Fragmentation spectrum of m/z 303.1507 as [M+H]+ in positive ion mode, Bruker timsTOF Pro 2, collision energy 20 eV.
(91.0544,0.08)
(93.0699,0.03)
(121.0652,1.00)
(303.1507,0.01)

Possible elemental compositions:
C18H23O2P (-0.5 ppm), C8H21F2N6O2P (+0.8 ppm), C17H19FN2O2 (+1.2 ppm), C9H23FN4O4S (+3.4 ppm), C10H24FN2O5P (+9.1 ppm); 32 CHNOPSFCl formulas within 10 ppm
Suggest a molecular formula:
C17H19FN2O2
Deduce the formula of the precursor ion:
C17H20FN2O2+
Functional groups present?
methoxy; urea; benzene ring; aryl fluoride
Molecular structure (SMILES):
C(NC(=O)NCCc1ccc(F)cc1)c1ccccc1OC
